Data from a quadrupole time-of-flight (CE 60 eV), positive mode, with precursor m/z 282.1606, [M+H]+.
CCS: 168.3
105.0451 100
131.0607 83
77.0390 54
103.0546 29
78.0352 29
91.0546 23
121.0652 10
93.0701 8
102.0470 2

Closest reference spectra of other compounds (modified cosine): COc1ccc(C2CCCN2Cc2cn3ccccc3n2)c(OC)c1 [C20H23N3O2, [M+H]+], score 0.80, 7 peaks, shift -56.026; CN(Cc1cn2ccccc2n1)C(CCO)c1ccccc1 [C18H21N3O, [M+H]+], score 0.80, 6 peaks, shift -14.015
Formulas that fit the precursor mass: C17H19N3O (+1.8 ppm), C15H24NO2P (-4.1 ppm), C9H23N5O3S (+4.1 ppm); 14 CHNOPSFCl formulas within 10 ppm
Which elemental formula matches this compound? C17H19N3O
Which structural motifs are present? phenol, tertiary amine, benzene ring, pyridine, imidazole
Propose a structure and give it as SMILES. CC(c1cccc(O)c1)N(C)Cc1cn2ccccc2n1
